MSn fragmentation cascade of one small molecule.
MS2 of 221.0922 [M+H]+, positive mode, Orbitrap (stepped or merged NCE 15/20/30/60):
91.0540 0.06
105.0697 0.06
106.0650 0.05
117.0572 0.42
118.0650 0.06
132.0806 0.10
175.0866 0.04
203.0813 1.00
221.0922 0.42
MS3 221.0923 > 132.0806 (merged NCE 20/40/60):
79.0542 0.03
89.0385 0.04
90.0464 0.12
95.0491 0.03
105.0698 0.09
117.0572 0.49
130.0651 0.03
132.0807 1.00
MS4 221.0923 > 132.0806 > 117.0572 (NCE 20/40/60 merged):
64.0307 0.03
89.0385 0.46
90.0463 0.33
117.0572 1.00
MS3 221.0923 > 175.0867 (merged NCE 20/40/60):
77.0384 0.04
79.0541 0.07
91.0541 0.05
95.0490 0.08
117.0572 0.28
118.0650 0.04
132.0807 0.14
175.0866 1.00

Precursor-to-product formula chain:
C11H13N2O3+ -(C2H3NO3)-> C9H10N+ -(CH3)-> C8H7N+
C11H13N2O3+ -(CH2O2)-> C10H11N2O+
{"formula": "C11H12N2O3", "name": "2-methyl-3-(2-oxoimidazolidin-1-yl)benzoic acid", "smiles": "Cc1c(C(=O)O)cccc1N1CCNC1=O"}
